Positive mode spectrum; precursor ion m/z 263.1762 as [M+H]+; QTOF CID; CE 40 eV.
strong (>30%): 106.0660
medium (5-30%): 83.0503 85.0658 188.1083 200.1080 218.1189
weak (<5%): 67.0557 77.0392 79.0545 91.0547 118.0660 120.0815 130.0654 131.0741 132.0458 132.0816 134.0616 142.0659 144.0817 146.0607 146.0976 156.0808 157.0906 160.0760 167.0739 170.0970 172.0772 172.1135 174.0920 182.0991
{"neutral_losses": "C2H7N (dimethylamine or ethylamine) to 218.1189", "formula": "C15H22N2O2", "smiles": "CCNCc1ccccc1NC(=O)C1CCOCC1", "name": "N-{2-[(ethylamino)methyl]phenyl}oxane-4-carboxamide"}
